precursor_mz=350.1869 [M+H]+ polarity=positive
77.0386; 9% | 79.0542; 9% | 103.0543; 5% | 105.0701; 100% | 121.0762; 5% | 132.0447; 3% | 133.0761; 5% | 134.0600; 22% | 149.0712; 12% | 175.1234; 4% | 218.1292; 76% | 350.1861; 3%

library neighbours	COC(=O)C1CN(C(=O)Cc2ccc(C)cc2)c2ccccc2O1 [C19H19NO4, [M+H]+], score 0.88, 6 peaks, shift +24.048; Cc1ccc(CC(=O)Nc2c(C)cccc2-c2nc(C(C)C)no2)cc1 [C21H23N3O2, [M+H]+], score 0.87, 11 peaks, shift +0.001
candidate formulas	C21H23N3O2 (+1.7 ppm), C18H27ClF3N (+3.5 ppm), C15H28ClN3O4 (+8.0 ppm), C16H21F2N7 (-8.7 ppm); 41 CHNOPSFCl formulas within 10 ppm
formula	C21H23N3O2
fragments	218.1292 C12H16N3O+, 134.0600 C8H8NO+, 105.0701 C8H9+
name	N-{2-methyl-6-[3-(propan-2-yl)-1,2,4-oxadiazol-5-yl]phenyl}-2-(2-methylphenyl)acetamide
smiles	Cc1ccccc1CC(=O)Nc1c(C)cccc1-c1nc(C(C)C)no1
instrument	Bruker timsTOF Pro 2
collision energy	20/40/60 eV combined
ccs	180.8
